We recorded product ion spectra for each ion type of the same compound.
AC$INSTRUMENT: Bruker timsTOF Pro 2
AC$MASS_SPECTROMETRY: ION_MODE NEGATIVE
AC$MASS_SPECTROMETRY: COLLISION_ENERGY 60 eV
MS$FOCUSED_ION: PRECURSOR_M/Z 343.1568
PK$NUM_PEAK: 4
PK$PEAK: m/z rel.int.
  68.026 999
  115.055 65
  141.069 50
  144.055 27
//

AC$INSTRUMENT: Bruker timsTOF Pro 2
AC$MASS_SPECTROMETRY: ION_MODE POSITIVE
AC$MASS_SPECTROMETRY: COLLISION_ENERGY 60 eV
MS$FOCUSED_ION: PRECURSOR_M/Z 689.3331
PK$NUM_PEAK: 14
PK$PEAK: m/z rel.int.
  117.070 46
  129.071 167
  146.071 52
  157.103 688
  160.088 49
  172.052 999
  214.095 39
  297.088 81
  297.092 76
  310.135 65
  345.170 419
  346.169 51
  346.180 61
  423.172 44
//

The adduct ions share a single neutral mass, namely 344.1641 from 343.1568 as [M-H]-; 344.1629 from 689.3331 as [2M+H]+.
Q: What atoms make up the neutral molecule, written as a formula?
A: C21H20N4O
Q: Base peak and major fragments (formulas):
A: from the [2M+H]+ precursor, 172.052 C9H6N3O+; 157.103 C12H13+; 146.071 C8H8N3+; 129.071 C10H9+; 117.070 C9H9+
Q: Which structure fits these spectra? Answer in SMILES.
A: O=C(NCC1CC12CCc1ccccc12)c1cccc(-n2cncn2)c1
